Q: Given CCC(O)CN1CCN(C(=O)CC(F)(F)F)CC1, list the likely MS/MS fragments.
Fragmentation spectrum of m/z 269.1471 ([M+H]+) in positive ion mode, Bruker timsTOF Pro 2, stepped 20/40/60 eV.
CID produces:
M/Z       INTENSITY
-------------------
70.0651   8
98.0965   9
111.0053  17
180.0638  36
208.0948  12
209.0912  14
251.1371  43
269.1476  100
